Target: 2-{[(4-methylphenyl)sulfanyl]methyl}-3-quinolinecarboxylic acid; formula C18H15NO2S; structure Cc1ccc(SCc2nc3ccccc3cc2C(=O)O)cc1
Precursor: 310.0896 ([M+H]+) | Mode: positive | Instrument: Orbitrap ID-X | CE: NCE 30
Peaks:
143.0728; 36.4 | 158.0600; 4.4 | 186.0549; 24.1 | 187.0627; 100.0 | 218.0272; 13.1 | 259.0993; 8.8 | 263.0763; 3.5 | 292.0793; 19.1 | 310.0898; 40.8
